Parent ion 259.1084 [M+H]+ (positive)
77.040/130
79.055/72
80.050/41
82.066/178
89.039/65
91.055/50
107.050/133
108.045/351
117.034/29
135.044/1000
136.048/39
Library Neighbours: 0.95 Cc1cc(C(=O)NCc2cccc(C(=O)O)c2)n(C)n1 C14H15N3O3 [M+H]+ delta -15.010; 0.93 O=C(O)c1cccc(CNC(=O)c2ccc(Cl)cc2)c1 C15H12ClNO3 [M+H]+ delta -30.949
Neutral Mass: 258.1004
Candidate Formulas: C7H20ClN4O2P (-0.5 ppm), C14H14N2O3 (+2.6 ppm), C8H15N6O2P (+6.6 ppm), C14H14F4 (-7.9 ppm); 25 CHNOPSFCl formulas within 10 ppm
Formula: C14H14N2O3
Fragments: 135.044 C8H7O2+; 108.045 C6H6NO+; 107.050 C7H7O+; 82.066 C5H8N+; 77.040 C6H5+
Smiles: Cn1cccc1C(=O)NCc1cccc(C(=O)O)c1
Name: 3-{[(1-methyl-1H-pyrrol-2-yl)formamido]methyl}benzoic acid
Instrument: Bruker timsTOF Pro 2
Collision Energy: 40 eV
Ccs: 161.1
